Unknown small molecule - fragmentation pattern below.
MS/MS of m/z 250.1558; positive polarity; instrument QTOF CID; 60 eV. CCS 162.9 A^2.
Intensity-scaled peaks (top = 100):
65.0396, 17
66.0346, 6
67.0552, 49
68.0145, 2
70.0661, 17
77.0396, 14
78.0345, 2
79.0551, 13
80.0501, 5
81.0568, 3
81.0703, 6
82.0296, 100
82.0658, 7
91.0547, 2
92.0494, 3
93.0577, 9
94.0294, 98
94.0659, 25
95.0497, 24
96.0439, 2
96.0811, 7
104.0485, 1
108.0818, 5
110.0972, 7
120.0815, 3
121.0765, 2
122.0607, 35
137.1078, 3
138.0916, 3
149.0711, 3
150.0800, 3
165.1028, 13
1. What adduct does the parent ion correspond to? [M+H]+
2. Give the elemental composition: C13H19N3O2
3. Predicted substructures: amide, tertiary amine, piperidine
4. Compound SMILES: C=CCNC(=O)CN1CCC(c2cnco2)CC1
